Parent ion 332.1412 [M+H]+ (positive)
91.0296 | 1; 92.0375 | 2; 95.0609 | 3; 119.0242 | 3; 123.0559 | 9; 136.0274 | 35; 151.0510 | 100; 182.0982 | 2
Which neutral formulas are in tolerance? C17H18FN3O3 (+2.1 ppm), C15H20F3N3S (+2.8 ppm), C15H26NO3PS (-9.6 ppm); 54 CHNOPSFCl formulas within 10 ppm
Formula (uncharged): C17H18FN3O3
Main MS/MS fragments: 119.0242 C6H3N2O+
Which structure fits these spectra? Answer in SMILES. COc1ncccc1NC(=O)N1CCOC(c2ccc(F)cc2)C1
MS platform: Bruker timsTOF Pro 2
CE: 40 eV
CCS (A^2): 183.3
